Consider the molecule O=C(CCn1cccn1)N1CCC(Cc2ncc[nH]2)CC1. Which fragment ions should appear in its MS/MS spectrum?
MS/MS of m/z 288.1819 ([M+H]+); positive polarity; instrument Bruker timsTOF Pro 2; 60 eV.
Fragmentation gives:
81.045 (272, C4H5N2+), 82.053 (349, C4H6N2+), 82.066 (59, C5H8N+), 83.061 (73, C4H7N2+), 95.061 (199, C5H7N2+), 107.061 (91, C6H7N2+), 119.061 (108, C7H7N2+), 121.077 (147, C7H9N2+), 133.077 (61, C8H9N2+), 134.085 (57, C8H10N2+), 149.108 (999, C9H13N2+), 166.135 (113, C9H16N3+)
Ion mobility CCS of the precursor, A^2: 162.1
